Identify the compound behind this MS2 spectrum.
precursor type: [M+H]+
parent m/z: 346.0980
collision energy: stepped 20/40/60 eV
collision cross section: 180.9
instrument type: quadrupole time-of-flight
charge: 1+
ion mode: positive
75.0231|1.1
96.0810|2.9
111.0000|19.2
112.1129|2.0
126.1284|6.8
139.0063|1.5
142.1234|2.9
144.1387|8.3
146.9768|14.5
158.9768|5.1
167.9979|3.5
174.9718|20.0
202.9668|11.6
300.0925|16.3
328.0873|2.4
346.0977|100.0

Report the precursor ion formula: C16H22Cl2NO3+
Major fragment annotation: 300.0925 C15H20Cl2NO+; 174.9718 C7H5Cl2O+; 111.0000 C6H4Cl+
Can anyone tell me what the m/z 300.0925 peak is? C15H20Cl2NO+
Proposed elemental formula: C16H21Cl2NO3
Structure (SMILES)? CCCC1(CO)CCN(C(C(=O)O)c2ccc(Cl)c(Cl)c2)C1
